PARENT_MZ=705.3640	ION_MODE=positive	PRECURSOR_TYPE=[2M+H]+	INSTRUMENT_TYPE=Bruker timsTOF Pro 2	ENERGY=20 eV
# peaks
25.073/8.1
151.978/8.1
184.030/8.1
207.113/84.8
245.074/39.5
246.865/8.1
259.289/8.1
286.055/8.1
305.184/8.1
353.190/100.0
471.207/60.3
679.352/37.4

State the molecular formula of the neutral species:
C21H24N2O3
Ion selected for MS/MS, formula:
C42H49N4O6+
Exercise: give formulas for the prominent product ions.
207.113 C11H15N2O2+
Groups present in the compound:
amide, benzene ring, pyridine
Suggested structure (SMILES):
Cc1ccc2c(c1C)OCC2NC(=O)c1cc2c([nH]c1=O)CCCCC2
